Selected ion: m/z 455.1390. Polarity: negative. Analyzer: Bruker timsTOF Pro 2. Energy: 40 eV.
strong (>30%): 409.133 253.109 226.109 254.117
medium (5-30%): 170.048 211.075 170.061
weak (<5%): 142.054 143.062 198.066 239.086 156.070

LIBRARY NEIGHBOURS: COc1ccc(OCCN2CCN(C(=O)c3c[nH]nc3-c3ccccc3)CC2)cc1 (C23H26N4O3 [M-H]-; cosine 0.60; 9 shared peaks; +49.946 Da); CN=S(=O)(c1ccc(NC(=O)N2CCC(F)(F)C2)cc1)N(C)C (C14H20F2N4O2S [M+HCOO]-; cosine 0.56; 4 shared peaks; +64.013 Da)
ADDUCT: [M+HCOO]-
NEUTRAL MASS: 410.1413
CANDIDATE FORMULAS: C18H26ClF3N2OS (+0.4 ppm), C21H22N4O3S (-1.1 ppm), C16H28FN2O5PS (-8.0 ppm), C18H32ClO4PS (-9.6 ppm); 183 CHNOPSFCl formulas within 10 ppm
FORMULA: C21H22N4O3S
SMILES: O=C(c1c[nH]nc1-c1ccccc1)N1CCN(S(=O)(=O)Cc2ccccc2)CC1
NAME: 1-(3-phenyl-1H-pyrazole-4-carbonyl)-4-phenylmethanesulfonylpiperazine
